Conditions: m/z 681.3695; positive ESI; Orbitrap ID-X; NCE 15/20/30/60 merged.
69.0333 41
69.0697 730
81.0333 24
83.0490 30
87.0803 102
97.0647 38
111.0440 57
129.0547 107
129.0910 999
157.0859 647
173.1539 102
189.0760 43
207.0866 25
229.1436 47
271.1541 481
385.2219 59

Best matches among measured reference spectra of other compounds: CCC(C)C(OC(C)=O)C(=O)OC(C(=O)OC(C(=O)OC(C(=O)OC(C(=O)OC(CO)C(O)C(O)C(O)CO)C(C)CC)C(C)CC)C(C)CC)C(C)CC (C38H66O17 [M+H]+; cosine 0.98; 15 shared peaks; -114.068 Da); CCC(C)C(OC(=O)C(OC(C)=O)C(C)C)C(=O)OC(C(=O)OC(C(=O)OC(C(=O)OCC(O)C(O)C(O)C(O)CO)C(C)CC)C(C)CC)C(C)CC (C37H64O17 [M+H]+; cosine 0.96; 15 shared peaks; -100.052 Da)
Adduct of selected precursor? [M+H]+
State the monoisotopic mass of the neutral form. 680.3619
What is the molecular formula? C32H56O15
PRECURSOR_FORMULA: C32H57O15+
Fragment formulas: 271.1541 C14H23O5+, 157.0859 C8H13O3+, 129.0910 C7H13O2+, 129.0547 C6H9O3+, 69.0697 C5H9+
Deduced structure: CC(=O)OC(C(=O)OC(C(=O)OC(C(=O)OC(C(=O)OCC(O)C(O)C(O)C(O)CO)C(C)CC)C(C)CC)C(C)CC)C(C)CC
